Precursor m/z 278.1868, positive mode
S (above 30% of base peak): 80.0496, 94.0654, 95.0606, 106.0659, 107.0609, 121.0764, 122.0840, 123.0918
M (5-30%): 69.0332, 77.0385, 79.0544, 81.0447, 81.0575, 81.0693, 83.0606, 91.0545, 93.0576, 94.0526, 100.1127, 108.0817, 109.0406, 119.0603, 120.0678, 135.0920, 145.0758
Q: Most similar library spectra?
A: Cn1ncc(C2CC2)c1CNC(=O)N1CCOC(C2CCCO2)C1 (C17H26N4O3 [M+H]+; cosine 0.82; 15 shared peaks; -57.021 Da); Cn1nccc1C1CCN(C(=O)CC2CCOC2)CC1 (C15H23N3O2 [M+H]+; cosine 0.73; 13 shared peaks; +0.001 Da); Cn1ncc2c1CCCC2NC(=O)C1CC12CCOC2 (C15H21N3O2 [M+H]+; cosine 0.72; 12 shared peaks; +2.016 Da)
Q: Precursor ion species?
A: [M+H-CH3OH]+
Q: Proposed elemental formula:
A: C16H27N3O3
Q: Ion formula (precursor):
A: C15H24N3O2+
Q: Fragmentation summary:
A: 123.0918 C7H11N2+; 122.0840 C7H10N2+; 121.0764 C7H9N2+; 107.0609 C6H7N2+; 106.0659 C7H8N+; 95.0606 C5H7N2+; 94.0654 C6H8N+; 80.0496 C5H6N+
Q: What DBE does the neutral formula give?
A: 5
Q: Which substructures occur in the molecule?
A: amide; methoxy; pyrazole
Q: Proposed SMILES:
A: CCC(CC)(CNC(=O)C1CCOC1c1ccnn1C)OC
Q: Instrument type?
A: Bruker timsTOF Pro 2
Q: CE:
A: 60 eV
Q: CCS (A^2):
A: 167.0
